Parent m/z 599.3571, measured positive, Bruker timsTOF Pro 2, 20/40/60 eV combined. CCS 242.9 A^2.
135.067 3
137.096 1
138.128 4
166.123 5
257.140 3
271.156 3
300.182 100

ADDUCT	[2M+H]+
NEUTRAL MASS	299.1746
FORMULA	C16H21N5O
FRAGMENTS	300.182 C16H22N5O+; 138.128 C9H16N+
SMILES	Cc1cncnc1-c1noc(C2CNCC23CCCCC3)n1
